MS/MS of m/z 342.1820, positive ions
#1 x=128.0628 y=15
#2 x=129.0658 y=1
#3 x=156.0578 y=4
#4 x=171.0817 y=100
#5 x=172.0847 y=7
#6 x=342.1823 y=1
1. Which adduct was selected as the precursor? [M+H]+
2. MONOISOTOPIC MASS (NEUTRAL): 341.1739
3. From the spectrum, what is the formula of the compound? C19H23N3O3
4. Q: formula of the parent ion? C19H24N3O3+
5. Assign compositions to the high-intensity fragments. 171.0817 C12H11O+; 128.0628 C10H8+
6. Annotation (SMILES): COc1ccc2cc(CNC(=O)C3CCCN(C(N)=O)C3)ccc2c1
7. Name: N3-[(6-methoxynaphthalen-2-yl)methyl]piperidine-1,3-dicarboxamide
8. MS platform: Bruker timsTOF Pro 2
9. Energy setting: stepped 20/40/60 eV
10. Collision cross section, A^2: 187.8
